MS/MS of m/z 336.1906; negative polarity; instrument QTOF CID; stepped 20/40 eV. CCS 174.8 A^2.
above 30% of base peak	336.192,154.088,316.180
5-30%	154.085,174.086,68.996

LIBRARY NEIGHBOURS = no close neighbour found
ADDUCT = [M-H]-
CANDIDATE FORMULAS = C15H26F3N3O2 (+0.5 ppm), C15H29F2N3OS (-6.1 ppm), C13H25F6N3 (+7.7 ppm), C11H22F3N9 (+8.5 ppm); 23 CHNOPSFCl formulas within 10 ppm
FORMULA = C15H26F3N3O2
FRAGMENTS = 154.088 C8H12NO2-; 154.085 C6H11F3N-; 68.996 CF3-
SMILES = O=C(NC1CCCC1CCO)N1CCCN(CC(F)(F)F)CC1
